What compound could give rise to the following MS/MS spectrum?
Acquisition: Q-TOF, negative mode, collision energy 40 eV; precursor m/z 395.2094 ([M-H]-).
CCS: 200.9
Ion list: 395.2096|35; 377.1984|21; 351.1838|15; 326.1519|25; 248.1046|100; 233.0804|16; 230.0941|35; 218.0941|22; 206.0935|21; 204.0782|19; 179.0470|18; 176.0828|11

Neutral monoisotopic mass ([M-H]-): 395.2094 + 1.0073 = 396.2167 Da
My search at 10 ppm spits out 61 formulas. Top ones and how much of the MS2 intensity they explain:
C15H28N10OS -0.4 ppm, 100%
C22H28N4O3 +1.4 ppm, 100%
C17H29ClN8O +3.5 ppm, 100%
Result: C22H28N4O3 (+1.4 ppm, RDBE 11). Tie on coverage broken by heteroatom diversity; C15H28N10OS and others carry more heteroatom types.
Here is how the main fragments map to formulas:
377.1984 C22H25N4O2-, loss of water (H2O)
351.1838 C20H23N4O2-, loss of C2H4O
326.1519 C18H20N3O3-, loss of C4H7N
248.1046 C12H14N3O3-, loss of C10H13N
230.0941 C12H12N3O2-, loss of C10H15NO
218.0941 C11H12N3O2-, loss of C11H15NO
206.0935 C10H12N3O2-, loss of C12H15NO
204.0782 C10H10N3O2-, loss of C12H17NO
176.0828 C9H10N3O-, loss of C13H17NO2
Bond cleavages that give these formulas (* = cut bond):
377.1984 *CCN(CC*)c1nc(C)c(CCC(=O)N2Cc3ccccc3CC2C)c(=O)[nH]1
248.1046 *C(=O)CCc1c(C)nc(N2CCOCC2)[nH]c1=O
206.0935 *Cc1c(C)nc(N2CCOCC2)[nH]c1=O
204.0782 *CCc1c(*)nc(N2CCOCC2)[nH]c1=O
Best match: Cc1nc(N2CCOCC2)[nH]c(=O)c1CCC(=O)N1Cc2ccccc2CC1C [C22H28N4O3]
